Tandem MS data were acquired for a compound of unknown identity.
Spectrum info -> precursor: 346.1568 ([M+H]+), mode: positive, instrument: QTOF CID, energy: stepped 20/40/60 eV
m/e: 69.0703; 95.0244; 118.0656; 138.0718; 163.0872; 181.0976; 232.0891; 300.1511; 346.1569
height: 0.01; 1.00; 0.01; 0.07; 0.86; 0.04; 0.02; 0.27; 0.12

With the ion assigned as [M+H]+, the free molecule has mass 346.1568 - 1.0073 = 345.1495.
59 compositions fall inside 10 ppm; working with C18H20FN3O3 (+1.9 ppm; RDBE 10).
Diagnostic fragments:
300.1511 C17H19FN3O+, loss of formic acid (or H2O + CO) (CH2O2)
138.0718 C8H9FN+, loss of C10H12N2O3
95.0244 C4H3N2O+, loss of C14H18FNO2
Structural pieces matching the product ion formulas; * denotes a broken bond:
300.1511 *C(Cc1ccc(F)cc1)NC(=O)c1ccn(C2CCCC2)n1
138.0718 *NC(*)Cc1ccc(F)cc1
95.0244 *C(=O)c1ccn(*)n1
Confirmed: O=C(NC(Cc1ccc(F)cc1)C(=O)O)c1ccn(C2CCCC2)n1 (C18H20FN3O3).
